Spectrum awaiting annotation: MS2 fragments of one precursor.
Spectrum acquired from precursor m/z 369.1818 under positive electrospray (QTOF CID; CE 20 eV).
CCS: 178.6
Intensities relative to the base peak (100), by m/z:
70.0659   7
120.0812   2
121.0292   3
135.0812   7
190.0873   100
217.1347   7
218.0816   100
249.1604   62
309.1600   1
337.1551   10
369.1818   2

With [M+H]+ as the ion type, we get M = 369.1818 - 1.0073 = 368.1745.
Mass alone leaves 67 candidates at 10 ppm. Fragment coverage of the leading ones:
C18H25FN2O5 -0.6 ppm, 97%
C14H24N8O2S +0.6 ppm, 100%
C21H24N2O4 +2.5 ppm, 100%
C16H25ClN6O2 +4.8 ppm, 100%
C15H25N6O3P +5.3 ppm, 100%
Rather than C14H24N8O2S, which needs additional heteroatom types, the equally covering C21H24N2O4 is selected (+2.5 ppm, RDBE 11).
Reading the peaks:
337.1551 C20H21N2O3+, loss of methanol (CH4O)
249.1604 C14H21N2O2+, loss of C7H4O2
218.0816 C12H12NO3+, loss of C9H13NO
217.1347 C13H17N2O+, loss of C8H8O3
190.0873 C11H12NO2+, loss of C10H13NO2
135.0812 C9H11O+, loss of C12H14N2O3
70.0659 C4H8N+, loss of C17H17NO4; pyrrolinium (proline/pyrrolidine immonium)
The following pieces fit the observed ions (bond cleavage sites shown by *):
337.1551 *Cc1ccc(CNC(=O)C2CCCN2C(=O)c2ccccc2O)cc1
249.1604 *N1CCCC1C(=O)NCc1ccc(COC)cc1
218.0816 *C(=O)C1CCCN1C(=O)c1ccccc1O
217.1347 *Cc1ccc(CNC(=O)C2CCCN2*)cc1
Output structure COCc1ccc(CNC(=O)C2CCCN2C(=O)c2ccccc2O)cc1, formula C21H24N2O4.
